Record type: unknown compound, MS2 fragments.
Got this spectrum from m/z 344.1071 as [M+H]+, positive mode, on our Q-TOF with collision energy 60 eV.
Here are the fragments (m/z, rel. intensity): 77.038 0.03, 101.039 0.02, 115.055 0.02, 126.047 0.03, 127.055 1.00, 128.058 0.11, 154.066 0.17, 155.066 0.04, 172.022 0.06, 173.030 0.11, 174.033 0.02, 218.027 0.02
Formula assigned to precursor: C17H18N3O3S+
Product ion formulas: 173.030 C10H7NS+, 172.022 C10H6NS+, 154.066 C11H8N+, 127.055 C10H7+, 77.038 C6H5+
Formula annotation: C17H17N3O3S
Sum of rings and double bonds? 11
What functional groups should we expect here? aniline nitrogen; sulfonamide; benzene ring
Proposed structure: CC(C)(C)c1noc(CN2c3cccc4cccc(c34)S2(=O)=O)n1
